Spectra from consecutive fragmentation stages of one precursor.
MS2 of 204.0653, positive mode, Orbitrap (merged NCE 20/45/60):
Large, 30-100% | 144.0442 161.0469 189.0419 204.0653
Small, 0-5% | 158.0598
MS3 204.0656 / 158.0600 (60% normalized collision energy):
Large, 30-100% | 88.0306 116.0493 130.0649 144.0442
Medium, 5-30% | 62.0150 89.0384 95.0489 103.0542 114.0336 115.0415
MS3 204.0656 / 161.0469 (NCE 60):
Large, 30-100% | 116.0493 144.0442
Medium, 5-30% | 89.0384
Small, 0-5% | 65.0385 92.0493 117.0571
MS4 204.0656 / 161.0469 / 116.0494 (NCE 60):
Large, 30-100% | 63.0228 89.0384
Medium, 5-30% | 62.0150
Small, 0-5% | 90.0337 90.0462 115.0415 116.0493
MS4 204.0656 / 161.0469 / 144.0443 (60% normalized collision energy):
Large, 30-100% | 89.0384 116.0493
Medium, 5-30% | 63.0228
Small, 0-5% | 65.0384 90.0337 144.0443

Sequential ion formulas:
C11H10NO3+, minus CH2O2 gives C10H8NO+
C11H10NO3+, minus C2H3O gives C9H7NO2+, minus CHO2 gives C8H6N+
C11H10NO3+, minus C2H3O gives C9H7NO2+, minus HO gives C9H6NO+
1. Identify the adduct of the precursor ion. [M+H]+
2. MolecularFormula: C11H9NO3
3. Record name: 5-methoxyisoquinoline-8-carboxylic acid
4. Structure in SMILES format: O=C(O)c1ccc(OC)c2ccncc12
